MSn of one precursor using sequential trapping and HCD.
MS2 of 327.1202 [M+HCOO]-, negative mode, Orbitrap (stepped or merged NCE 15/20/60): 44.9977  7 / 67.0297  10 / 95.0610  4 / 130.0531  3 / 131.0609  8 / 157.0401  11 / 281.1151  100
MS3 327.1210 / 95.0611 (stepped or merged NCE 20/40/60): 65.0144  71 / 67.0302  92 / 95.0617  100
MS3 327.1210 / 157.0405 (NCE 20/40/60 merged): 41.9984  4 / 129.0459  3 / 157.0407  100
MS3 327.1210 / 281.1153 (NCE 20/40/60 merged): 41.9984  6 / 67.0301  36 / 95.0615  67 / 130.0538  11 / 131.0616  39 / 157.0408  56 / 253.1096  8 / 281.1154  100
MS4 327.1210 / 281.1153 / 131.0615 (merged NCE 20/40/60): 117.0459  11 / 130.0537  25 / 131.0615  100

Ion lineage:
C15H15N6O3-, minus C10H8N4O3 gives C5H7N2-
C15H15N6O3-, minus CH2O2 gives C14H13N6O-
1. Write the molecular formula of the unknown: C14H14N6O
2. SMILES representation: CCn1cc(C(=O)Nc2ccc(-n3ccnn3)cc2)cn1
